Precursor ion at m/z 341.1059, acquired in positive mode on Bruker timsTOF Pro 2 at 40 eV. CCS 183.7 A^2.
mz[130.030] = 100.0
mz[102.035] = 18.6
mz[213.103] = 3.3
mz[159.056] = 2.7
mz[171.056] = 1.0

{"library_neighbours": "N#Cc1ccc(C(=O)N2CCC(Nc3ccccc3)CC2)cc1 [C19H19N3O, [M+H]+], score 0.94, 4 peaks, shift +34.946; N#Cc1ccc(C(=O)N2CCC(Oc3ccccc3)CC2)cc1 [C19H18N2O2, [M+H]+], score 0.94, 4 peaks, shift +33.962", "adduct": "[M+H]+", "formula": "C19H17ClN2O2", "fragments": "213.103 C13H13N2O+; 130.030 C8H4NO+; 102.035 C7H4N+", "groups": "amide, nitrile, benzene ring, piperidine, aryl chloride", "smiles": "N#Cc1cccc(C(=O)N2CCC(Oc3ccccc3Cl)CC2)c1", "name": "3-[4-(2-chlorophenoxy)piperidine-1-carbonyl]benzonitrile"}
